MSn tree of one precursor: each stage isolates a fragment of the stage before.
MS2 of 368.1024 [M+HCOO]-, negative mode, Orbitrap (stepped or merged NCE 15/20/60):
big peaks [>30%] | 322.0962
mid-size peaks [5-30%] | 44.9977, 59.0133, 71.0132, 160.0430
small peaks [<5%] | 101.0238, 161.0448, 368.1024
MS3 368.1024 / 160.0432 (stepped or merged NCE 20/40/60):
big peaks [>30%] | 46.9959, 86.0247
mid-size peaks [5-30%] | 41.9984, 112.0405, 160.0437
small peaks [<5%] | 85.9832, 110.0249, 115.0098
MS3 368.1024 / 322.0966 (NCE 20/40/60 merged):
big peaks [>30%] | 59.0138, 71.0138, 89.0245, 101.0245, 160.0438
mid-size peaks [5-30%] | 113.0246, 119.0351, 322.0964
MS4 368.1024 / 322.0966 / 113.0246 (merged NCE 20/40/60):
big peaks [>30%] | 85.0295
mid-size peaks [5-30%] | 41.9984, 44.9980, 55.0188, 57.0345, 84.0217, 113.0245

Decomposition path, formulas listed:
C13H22NO9S-, minus C7H12O7 gives C6H10NO2S-
C13H22NO9S-, minus CH2O2 gives C12H20NO7S-, minus C7H15NO4S gives C5H5O3-
FORMULA	C12H21NO7S
NAME	Entadamide-a-beta-d-glucopyranoside
SMILES	CSC=CC(=O)NCCOC1OC(CO)C(O)C(O)C1O
